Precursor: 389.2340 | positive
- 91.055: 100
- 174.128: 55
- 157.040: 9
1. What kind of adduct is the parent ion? [M+H]+
2. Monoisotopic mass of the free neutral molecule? 388.2263
3. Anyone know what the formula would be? C24H28N4O
4. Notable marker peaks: 91.055 = benzyl/tropylium
5. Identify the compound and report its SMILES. c1cnc2c(C(=O)N(CCC)C3CCN(Cc4ccccc4)CC3)cccc2n1
6. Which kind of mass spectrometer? Bruker timsTOF Pro 2
7. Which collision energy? 40 eV
8. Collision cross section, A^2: 193.3
